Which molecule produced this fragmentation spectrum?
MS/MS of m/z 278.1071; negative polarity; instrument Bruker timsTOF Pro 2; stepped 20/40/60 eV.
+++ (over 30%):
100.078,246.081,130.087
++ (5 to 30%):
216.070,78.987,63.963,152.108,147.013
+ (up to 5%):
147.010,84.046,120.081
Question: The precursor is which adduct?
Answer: [M-H]-
Question: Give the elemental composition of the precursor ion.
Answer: C11H20NO5S-
Question: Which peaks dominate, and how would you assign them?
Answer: 246.081 C10H16NO4S-, 130.087 C6H12NO2-, 100.078 C5H10NO-
Question: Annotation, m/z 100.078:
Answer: C5H10NO-
Question: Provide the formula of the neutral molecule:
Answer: C11H21NO5S
Question: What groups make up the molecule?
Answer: amide, alcohol, methoxy
Question: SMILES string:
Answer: CCC(C)(CO)C(=O)NC1CS(=O)(=O)CC1OC
